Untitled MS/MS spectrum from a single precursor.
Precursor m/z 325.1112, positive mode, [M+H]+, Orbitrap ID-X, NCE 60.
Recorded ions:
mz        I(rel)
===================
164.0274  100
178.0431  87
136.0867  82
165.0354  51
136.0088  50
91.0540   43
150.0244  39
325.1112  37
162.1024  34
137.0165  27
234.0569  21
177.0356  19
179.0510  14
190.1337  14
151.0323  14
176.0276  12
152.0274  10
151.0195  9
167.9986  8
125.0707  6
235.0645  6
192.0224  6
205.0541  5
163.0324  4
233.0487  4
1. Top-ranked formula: C17H16N4OS
2. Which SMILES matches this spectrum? O=C1CN(c2ncnc3ccsc23)CCN1Cc1ccccc1
